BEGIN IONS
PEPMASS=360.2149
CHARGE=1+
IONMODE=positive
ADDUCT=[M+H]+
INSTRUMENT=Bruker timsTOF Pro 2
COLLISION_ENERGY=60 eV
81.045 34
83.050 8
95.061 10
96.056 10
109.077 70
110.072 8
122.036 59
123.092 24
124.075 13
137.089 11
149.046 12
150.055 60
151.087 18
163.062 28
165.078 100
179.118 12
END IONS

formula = C17H25N7O2
smiles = C(C)n1cc(C2OCCCC2NC(=O)Nc2cnc(N(C)C)nc2)cn1
